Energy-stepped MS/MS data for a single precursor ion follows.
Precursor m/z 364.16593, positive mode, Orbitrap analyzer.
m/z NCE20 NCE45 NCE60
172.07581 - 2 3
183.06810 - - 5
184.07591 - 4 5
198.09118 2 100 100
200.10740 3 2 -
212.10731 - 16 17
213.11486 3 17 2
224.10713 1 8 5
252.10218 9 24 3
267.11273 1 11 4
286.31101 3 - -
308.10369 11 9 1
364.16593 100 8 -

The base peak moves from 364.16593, C21H22N3O3+, at the lowest energy to 198.09118, C13H12NO+, at the highest.
Adduct	[M+H]+
Fragments	308.10369 C17H14N3O3+; 267.11273 C16H15N2O2+; 252.10218 C16H14NO2+; 213.11486 C14H15NO+; 212.10731 C14H14NO+; 198.09118 C13H12NO+
Formula	C21H21N3O3
Class	Organoheterocyclic compounds / Piperazinoazepines
Np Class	Alkaloids; Anthranilic acid alkaloids; Benzodiazepine alkaloids
Name	Austamide
Smiles	CC1(C)C=CN2C(=O)C3=CCCN3C(=O)C2CC12Nc1ccccc1C2=O
